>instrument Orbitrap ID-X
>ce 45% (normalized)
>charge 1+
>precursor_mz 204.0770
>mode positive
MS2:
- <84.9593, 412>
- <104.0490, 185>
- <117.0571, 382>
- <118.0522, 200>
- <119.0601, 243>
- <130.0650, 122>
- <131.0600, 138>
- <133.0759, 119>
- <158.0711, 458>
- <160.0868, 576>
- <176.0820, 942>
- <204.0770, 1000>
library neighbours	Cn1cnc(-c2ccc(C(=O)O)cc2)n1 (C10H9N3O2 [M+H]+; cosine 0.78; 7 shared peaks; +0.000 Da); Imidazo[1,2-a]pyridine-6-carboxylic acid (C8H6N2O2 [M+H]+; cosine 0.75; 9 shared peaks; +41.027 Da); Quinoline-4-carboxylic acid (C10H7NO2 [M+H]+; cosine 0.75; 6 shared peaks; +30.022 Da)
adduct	[M+H]+
neutral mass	203.0695
candidate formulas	C10H9N3O2 (+1.2 ppm), C5H12F3N3S (-3.3 ppm), C7H13ClF3N (+4.2 ppm); 4 CHNOPSFCl formulas within 5 ppm
formula	C10H9N3O2
neutral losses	CO (carbon monoxide) to 176.0820; CO2 (carbon dioxide) to 160.0868; CH2O2 (formic acid (or H2O + CO)) to 158.0711
groups	carboxylic acid; pyridine; pyrazole
smiles	c1(-c2cncc(C(=O)O)c2)cnn(C)c1
